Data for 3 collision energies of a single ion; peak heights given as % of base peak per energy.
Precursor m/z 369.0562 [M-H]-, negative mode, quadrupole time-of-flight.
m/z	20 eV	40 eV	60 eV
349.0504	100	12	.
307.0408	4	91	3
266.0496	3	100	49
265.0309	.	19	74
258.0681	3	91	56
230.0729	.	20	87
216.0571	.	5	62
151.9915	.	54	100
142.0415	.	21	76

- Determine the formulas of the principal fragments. 349.0504 C18H10ClN4O2-, 142.0415 C8H4N3-
- Neutral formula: C18H12ClFN4O2
- Identify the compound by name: N-(1H-1,3-benzodiazol-2-yl)-3-(2-chloro-6-fluorophenyl)-5-methyl-1,2-oxazole-4-carboxamide
- Assigned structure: Cc1onc(-c2c(F)cccc2Cl)c1C(=O)Nc1nc2ccccc2[nH]1
